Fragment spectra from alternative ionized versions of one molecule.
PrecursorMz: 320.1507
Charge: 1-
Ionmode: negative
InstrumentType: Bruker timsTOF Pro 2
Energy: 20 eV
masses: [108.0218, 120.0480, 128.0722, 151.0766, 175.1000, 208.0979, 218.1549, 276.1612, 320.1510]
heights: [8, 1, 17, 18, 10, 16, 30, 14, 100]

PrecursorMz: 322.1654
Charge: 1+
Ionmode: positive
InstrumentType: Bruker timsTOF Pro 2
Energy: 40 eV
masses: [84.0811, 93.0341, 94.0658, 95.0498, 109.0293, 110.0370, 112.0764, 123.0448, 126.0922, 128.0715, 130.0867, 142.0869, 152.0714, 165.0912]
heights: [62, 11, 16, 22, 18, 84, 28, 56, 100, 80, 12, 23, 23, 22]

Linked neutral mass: 321.1580 from 320.1507 as [M-H]-; 321.1581 from 322.1654 as [M+H]+
1. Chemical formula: C17H23NO5
2. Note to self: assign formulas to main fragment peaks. from the [M-H]- precursor, 276.1612 C16H22NO3-; 218.1549 C14H20NO-; 208.0979 C11H14NO3-; 151.0766 C9H11O2-; 128.0722 C6H10NO2-
3. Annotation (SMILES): CCCOc1ccc(OCC(=O)N2CCCC(C(=O)O)C2)cc1
4. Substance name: 1-[2-(4-propoxyphenoxy)acetyl]piperidine-3-carboxylic acid
